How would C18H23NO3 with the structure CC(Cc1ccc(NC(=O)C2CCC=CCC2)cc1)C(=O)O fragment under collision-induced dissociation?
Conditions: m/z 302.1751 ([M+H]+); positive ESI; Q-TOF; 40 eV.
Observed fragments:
- MAJOR, > 30 %: 95.086; 106.066; 132.081
- MODERATE, 5–30 %: 115.054; 122.060; 132.045; 134.097; 160.076; 200.144; 228.139
Collision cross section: 179.4
